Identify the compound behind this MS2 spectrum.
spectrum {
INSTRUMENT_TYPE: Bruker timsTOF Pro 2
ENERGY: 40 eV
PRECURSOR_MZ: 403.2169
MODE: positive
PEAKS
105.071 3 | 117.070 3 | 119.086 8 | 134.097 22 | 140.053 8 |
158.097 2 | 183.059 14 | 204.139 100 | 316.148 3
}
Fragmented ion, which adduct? [M+H]+. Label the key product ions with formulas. 204.139 C13H18NO+, 183.059 C8H11N2OS+, 140.053 C7H10NS+, 134.097 C9H12N+, 119.086 C9H11+. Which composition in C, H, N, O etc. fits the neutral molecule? C21H30N4O2S. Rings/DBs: 9. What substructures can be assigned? tertiary amine; urea; benzene ring; morpholine; thiazole. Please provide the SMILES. Cc1ccc(C(CN2CCOCC2)NC(=O)NCCc2sc(C)nc2C)cc1.
